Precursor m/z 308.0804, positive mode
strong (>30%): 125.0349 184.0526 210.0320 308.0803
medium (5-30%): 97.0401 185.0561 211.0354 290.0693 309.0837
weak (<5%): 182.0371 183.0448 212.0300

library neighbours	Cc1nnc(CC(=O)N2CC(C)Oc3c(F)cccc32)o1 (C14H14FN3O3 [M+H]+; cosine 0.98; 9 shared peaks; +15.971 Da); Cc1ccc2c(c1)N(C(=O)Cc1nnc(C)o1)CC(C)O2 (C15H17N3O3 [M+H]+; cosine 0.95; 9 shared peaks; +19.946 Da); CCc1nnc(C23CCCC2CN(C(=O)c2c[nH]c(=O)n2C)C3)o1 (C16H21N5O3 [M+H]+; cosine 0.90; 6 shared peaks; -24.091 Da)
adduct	[M+H]+
formula	C14H14ClN3O3
precursor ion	C14H15ClN3O3+
fragments	210.0320 C10H9ClNO2+, 184.0526 C9H11ClNO+, 125.0349 C5H5N2O2+
smiles	Cc1nnc(CC(=O)N2CC(C)Oc3c(Cl)cccc32)o1
instrument	Bruker timsTOF Pro 2
collision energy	20 eV
ccs	171.2
